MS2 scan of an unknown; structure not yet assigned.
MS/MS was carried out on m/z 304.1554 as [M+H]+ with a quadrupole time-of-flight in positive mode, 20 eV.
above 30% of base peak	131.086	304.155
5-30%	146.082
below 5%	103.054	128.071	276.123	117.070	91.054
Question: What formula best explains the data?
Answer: C17H21NO4
Question: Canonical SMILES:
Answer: O=C(O)C1(O)CCN(C(=O)C2(c3ccccc3)CCC2)CC1
Question: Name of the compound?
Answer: 4-hydroxy-1-(1-phenylcyclobutanecarbonyl)piperidine-4-carboxylic acid
